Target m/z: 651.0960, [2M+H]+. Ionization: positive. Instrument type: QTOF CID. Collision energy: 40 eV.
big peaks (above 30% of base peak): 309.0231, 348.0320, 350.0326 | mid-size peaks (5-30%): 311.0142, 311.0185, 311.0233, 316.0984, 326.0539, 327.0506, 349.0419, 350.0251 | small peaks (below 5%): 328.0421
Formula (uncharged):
C14H10ClF2N3O2
